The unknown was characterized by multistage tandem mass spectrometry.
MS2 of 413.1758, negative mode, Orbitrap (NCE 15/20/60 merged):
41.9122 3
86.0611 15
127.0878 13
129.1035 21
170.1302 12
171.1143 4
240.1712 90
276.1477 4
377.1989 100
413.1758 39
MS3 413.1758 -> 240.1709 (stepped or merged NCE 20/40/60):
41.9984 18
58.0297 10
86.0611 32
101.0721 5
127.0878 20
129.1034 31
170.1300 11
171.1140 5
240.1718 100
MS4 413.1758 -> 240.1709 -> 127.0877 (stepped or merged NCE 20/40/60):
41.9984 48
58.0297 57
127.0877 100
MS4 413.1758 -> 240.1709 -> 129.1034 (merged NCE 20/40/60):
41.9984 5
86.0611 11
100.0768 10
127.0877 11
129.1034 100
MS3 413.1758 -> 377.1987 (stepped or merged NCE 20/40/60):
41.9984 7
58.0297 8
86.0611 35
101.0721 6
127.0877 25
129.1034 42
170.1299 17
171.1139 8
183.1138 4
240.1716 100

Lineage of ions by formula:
C19H27ClFN4O3- -(C7H5ClFNO)-> C12H22N3O2- -(C6H11NO)-> C6H11N2O-
C19H27ClFN4O3- -(C7H5ClFNO)-> C12H22N3O2- -(C6H9NO)-> C6H13N2O-
C19H27ClFN4O3- -(ClH)-> C19H26FN4O3-
adduct	[M+Cl]-
formula	C19H27FN4O3
smiles	CC(C)C(=O)NCCNC(=O)C1CCCN(C(=O)Nc2ccccc2F)C1
